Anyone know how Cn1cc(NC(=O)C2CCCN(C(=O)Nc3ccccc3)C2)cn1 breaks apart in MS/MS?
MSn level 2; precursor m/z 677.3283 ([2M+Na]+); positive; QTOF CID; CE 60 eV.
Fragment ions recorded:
-----
99.093, 3
231.122, 34
237.113, 5
350.160, 100
-----
Ion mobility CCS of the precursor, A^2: 246.0
